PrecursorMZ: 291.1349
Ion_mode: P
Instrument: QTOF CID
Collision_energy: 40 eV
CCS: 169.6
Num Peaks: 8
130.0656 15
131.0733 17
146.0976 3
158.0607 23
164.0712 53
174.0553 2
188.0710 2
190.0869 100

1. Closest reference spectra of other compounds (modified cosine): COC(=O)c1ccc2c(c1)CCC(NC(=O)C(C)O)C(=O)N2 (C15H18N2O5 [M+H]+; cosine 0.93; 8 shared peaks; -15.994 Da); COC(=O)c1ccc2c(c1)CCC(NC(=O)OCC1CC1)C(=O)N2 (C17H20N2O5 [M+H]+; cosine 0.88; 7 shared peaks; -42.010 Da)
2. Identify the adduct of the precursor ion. [M+H]+
3. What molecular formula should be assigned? C15H18N2O4
4. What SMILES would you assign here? CCC(=O)NC1CCc2cc(C(=O)OC)ccc2NC1=O
5. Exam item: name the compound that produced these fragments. methyl 2-oxo-3-propanamido-2,3,4,5-tetrahydro-1H-1-benzazepine-7-carboxylate
